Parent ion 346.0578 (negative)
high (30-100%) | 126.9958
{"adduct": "[M-H]-", "formula": "C14H13ClF3N3O2", "fragments": "126.9958 C6H4ClO-", "smiles": "O=C(CCOc1ccccc1Cl)Nc1cnn(CC(F)(F)F)c1", "instrument": "Bruker timsTOF Pro 2", "collision_energy": "20 eV", "ccs": "180.7"}
